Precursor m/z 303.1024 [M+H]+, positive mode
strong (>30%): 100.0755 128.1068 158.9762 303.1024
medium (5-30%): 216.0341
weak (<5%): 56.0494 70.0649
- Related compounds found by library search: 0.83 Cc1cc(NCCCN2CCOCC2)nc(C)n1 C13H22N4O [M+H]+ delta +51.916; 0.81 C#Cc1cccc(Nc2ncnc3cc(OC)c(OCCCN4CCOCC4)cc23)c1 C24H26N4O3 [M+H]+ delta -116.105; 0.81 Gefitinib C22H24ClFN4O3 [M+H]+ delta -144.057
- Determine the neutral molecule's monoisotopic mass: 302.0953
- Formulas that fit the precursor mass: C14H20Cl2N2O (-0.5 ppm), C11H21Cl2FN2O2 (-4.3 ppm), C12H18N2O5S (+4.9 ppm); 30 CHNOPSFCl formulas within 5 ppm
- Determine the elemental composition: C14H20Cl2N2O
- Fragment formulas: 216.0341 C10H12Cl2N+, 158.9762 C7H5Cl2+, 128.1068 C7H14NO+, 100.0755 C5H10NO+, 70.0649 C4H8N+, 56.0494 C3H6N+
- Resolved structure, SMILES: Clc1cccc(Cl)c1CNCCCN1CCOCC1
- MS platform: Orbitrap ID-X
- Which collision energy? stepped or merged NCE 15/20/30/60
